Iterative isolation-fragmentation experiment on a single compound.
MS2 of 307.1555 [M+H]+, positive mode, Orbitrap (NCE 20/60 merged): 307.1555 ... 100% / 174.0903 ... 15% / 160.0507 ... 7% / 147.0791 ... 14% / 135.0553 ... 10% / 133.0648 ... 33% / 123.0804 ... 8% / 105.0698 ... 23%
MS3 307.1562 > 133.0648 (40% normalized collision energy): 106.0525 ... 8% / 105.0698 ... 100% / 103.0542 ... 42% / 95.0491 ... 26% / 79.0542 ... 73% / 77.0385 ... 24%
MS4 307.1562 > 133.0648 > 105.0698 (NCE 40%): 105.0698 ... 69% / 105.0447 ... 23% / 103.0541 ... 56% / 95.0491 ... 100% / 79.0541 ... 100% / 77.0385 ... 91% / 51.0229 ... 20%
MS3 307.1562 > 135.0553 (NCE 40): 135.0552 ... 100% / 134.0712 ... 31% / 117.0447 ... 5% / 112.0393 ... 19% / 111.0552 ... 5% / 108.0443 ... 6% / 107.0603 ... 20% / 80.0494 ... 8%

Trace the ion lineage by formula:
C18H19N4O+ -(C9H10N4)-> C9H9O+ -(CO)-> C8H9+
1. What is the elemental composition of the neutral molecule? C18H18N4O
2. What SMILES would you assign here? Cc1nccn1-c1ccc(NC(=O)c2cc(C)ccc2C)cn1
